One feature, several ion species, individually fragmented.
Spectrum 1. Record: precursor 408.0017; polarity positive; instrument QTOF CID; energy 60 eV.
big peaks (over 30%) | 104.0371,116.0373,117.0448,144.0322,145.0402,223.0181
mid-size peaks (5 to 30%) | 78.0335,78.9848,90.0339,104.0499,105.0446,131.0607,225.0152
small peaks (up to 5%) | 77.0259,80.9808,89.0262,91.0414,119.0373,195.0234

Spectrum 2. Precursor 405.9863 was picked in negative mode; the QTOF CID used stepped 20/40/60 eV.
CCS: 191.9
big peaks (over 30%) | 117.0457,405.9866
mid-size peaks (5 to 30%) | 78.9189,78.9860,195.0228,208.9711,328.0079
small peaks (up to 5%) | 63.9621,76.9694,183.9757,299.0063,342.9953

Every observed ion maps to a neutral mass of 406.9944 from 408.0017 as [M+H]+, 406.9936 from 405.9863 as [M-H]-.
- Identify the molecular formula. C16H14BrN3O3S
- Which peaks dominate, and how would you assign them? from the [M+H]+ precursor, 223.0181 C9H7N2O3S+; 145.0402 C8H5N2O+; 144.0322 C8H4N2O+; 117.0448 C7H5N2+; 116.0373 C7H4N2+
- Enter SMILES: Cc1cc(NC(=O)c2nc(S(C)(=O)=O)n3ccccc23)ccc1Br
